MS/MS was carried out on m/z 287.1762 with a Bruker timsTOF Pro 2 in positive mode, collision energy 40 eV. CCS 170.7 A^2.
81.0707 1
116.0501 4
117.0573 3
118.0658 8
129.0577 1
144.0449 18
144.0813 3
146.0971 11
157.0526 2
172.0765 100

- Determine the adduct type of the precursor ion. [M+H]+
- Candidate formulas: C9H24ClFN6O (+1.8 ppm), C17H22N2O2 (+2.8 ppm), C7H20F2N8O2 (+4.2 ppm), C14H26ClF3 (+4.9 ppm), C11H24F2N2O4 (-5.2 ppm); 17 CHNOPSFCl formulas within 10 ppm
- Anyone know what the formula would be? C17H22N2O2
- Assign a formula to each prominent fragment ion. 172.0765 C11H10NO+, 146.0971 C10H12N+, 144.0813 C10H10N+, 144.0449 C9H6NO+, 118.0658 C8H8N+, 116.0501 C8H6N+
- In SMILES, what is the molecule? CCn1cc(C(=O)NC2(CO)CCCC2)c2ccccc21
